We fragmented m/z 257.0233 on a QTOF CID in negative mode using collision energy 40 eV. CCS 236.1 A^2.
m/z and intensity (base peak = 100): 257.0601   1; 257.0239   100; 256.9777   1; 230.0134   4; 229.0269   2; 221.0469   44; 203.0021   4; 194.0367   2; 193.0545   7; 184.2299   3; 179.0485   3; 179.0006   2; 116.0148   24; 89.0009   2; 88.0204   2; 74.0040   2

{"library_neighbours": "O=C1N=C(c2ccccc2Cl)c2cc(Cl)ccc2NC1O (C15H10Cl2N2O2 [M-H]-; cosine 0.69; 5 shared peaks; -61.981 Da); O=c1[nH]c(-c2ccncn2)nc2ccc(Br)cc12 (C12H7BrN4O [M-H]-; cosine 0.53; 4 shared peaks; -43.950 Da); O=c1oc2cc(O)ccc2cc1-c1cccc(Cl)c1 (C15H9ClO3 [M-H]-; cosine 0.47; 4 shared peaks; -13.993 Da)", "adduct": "[M-H]-", "candidate_formulas": "C7H12F2N2O2S2 (-1.0 ppm), C12H7ClN4O (-1.0 ppm), C10H11O6P (+4.9 ppm), C11H12Cl2N2O (-8.1 ppm), C18H4F2 (+9.6 ppm); 41 CHNOPSFCl formulas within 10 ppm", "formula": "C12H7ClN4O", "fragments": "221.0469 C12H5N4O-", "groups": "benzene ring, pyrimidine, aryl chloride", "smiles": "O=c1[nH]c(-c2ccncn2)nc2ccc(Cl)cc12"}
